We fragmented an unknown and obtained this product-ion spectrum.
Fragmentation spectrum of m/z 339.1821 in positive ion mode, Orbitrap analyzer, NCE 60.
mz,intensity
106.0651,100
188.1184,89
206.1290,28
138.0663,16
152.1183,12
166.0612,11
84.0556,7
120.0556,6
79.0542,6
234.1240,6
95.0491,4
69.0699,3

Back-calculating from [M+H]+, 339.1821 - 1.0073 yields a neutral mass of 338.1748 Da.
Entry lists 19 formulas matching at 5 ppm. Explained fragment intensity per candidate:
C19H22N4O2 +1.6 ppm, 100%
C16H23FN4O3 -1.8 ppm, 100%
C9H20F2N10O2 +2.8 ppm, 94%
Tie-break: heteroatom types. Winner C19H22N4O2 (+1.6 ppm, RDBE 11); runner-up C16H23FN4O3 needs more element kinds.
Interpreting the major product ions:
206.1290 C11H16N3O+, loss of C8H7NO
188.1184 C11H14N3+, loss of C8H9NO2
166.0612 C7H8N3O2+, loss of C12H15N
152.1183 C8H14N3+, loss of C11H9NO2
138.0663 C6H8N3O+, loss of C13H15NO
120.0556 C6H6N3+, loss of C13H17NO2
106.0651 C7H8N+, loss of C12H15N3O2
84.0556 C3H6N3+, loss of C16H17NO2
79.0542 C6H7+, loss of C13H16N4O2
Verdict: O=C(Nc1cc(C2CCCC2)[nH]n1)C1CC(=O)N(c2ccccc2)C1 (formula C19H22N4O2).
